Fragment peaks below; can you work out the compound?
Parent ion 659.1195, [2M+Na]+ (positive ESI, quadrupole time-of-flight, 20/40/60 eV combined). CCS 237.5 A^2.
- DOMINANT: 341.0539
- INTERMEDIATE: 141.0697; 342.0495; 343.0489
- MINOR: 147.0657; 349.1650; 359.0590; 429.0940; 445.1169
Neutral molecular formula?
C13H13F3N2O2S
Inferred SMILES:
Cc1ccc(NC(=O)C2CCC(=O)N2)c(SC(F)(F)F)c1
